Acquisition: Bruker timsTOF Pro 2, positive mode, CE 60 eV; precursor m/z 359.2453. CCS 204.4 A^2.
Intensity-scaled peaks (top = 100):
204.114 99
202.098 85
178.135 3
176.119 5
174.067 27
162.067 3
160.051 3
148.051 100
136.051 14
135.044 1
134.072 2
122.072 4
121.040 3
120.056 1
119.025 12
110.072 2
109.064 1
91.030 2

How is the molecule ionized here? [M+H]+
Uncharged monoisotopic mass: 358.2369
Which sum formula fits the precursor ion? C20H31N4O2+
MS2 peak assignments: 204.114 C11H14N3O+; 202.098 C11H12N3O+; 148.051 C7H6N3O+
Formula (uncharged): C20H30N4O2
Rings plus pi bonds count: 8
Functional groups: aniline nitrogen, urea, pyridine, piperidine
What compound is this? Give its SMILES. C1CCC12CC(CNC(=O)Nc1ccc(N3CCCCC3)nc1)CCO2
